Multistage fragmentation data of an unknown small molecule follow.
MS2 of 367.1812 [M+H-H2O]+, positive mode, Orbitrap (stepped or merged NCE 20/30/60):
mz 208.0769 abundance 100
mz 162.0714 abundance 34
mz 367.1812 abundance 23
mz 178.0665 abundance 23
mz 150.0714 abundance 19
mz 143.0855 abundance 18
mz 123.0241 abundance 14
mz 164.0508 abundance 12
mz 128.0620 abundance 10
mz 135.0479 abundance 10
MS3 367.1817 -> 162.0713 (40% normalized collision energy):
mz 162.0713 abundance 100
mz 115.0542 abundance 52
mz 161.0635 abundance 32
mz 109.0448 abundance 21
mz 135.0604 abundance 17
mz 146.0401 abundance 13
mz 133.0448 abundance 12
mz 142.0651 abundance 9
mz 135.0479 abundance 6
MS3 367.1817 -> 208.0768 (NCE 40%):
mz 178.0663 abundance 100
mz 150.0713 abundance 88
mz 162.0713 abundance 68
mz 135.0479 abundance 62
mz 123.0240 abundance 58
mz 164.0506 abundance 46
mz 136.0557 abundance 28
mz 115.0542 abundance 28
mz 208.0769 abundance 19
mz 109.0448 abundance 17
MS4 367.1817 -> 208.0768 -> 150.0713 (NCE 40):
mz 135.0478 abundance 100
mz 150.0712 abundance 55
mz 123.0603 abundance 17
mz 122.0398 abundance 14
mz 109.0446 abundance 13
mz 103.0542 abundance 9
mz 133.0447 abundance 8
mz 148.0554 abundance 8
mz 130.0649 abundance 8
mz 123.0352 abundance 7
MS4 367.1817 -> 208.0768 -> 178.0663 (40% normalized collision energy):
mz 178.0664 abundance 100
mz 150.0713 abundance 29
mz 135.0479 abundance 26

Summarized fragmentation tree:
C22H24FN2O2+ -(C12H15NO2)-> C10H9FN+
C22H24FN2O2+ -(C11H13N)-> C11H11FNO2+ -(C2H2O2)-> C9H9FN+
C22H24FN2O2+ -(C11H13N)-> C11H11FNO2+ -(CH2O)-> C10H9FNO+
Elemental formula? C22H25FN2O3. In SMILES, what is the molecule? O=C(NCC1(C(O)c2ccccc2)CC1)c1cc(F)ccc1N1CCOCC1.
